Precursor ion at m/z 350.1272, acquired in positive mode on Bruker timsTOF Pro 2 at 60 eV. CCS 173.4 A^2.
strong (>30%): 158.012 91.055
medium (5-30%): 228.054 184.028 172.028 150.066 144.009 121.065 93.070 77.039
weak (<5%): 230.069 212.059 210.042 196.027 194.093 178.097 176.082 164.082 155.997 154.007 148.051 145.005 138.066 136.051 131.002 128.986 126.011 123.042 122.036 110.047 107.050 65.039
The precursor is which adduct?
[M+H]+
Elemental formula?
C17H20ClN3O3
What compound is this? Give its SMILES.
COc1ccccc1COC1CCN(c2cn[nH]c(=O)c2Cl)CC1
